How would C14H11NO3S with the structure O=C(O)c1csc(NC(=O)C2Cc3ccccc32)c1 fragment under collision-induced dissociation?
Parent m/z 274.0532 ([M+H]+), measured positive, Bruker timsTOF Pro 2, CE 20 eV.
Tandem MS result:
103.055 = 65 | 105.070 = 15
131.050 = 15 | 132.057 = 16
141.996 = 23 | 153.996 = 35
181.991 = 35 | 228.048 = 20
231.046 = 15 | 232.044 = 23
246.059 = 100 | 256.043 = 17
CCS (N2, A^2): 165.5
